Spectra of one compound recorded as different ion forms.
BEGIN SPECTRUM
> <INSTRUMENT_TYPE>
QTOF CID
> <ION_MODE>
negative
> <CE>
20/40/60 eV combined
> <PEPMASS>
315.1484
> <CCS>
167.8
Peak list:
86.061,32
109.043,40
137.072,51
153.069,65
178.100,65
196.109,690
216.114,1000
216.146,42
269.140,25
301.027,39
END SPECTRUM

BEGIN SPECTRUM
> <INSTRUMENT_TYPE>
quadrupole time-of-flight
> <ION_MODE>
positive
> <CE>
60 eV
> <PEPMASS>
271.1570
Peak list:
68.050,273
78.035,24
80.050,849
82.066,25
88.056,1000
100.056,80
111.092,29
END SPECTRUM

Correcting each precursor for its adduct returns 270.1502 from 315.1484 as [M+HCOO]-; 270.1497 from 271.1570 as [M+H]+.
Elemental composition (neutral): C12H19FN4O2. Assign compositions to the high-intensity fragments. from the [M+H]+ precursor, 100.056 C5H7FN+, 88.056 C4H7FN+, 68.050 C4H6N+. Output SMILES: C1C(F)CN(CC(=O)N(CC)CCC#N)C1C(N)=O.
